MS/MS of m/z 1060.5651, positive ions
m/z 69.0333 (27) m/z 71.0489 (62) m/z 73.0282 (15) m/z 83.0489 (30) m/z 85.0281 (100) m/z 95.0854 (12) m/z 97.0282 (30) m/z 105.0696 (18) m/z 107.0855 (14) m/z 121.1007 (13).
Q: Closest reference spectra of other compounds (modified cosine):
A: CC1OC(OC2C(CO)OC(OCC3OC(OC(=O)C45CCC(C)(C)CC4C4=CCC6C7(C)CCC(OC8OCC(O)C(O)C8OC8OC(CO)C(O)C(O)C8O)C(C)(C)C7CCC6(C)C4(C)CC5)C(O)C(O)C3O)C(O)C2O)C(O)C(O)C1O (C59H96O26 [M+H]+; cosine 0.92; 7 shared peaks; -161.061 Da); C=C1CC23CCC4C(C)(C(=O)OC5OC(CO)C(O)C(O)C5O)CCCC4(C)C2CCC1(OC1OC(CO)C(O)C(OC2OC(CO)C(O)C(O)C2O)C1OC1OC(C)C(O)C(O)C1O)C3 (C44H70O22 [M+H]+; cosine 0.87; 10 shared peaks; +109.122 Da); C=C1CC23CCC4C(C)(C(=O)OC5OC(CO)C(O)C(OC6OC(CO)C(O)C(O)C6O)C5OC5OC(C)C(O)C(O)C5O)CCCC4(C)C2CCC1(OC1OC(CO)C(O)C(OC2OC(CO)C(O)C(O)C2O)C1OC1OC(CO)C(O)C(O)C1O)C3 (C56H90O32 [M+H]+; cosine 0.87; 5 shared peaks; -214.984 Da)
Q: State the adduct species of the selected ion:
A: [M+NH4]+
Q: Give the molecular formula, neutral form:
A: C52H82O21
Q: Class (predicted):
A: Lipids and lipid-like molecules > Prenol lipids > Terpene glycosides
Q: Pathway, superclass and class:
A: Terpenoids > Triterpenoids > Oleanane triterpenoids
Q: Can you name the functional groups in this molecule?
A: ester, alcohol, glycoside
Q: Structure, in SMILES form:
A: C=C1CCC2(C(=O)OC3OC(CO)C(O)C(O)C3O)CCC3(C)C(=CCC4C5(C)CCC(OC6OC(CO)C(OC7OC(C)C(O)C(O)C7O)C(OC7OCC(O)C(O)C7O)C6O)C(C)(C)C5CCC43C)C2C1
Q: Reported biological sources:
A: Euptelea polyandra
Q: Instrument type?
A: Orbitrap ID-X
Q: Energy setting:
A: NCE 60%
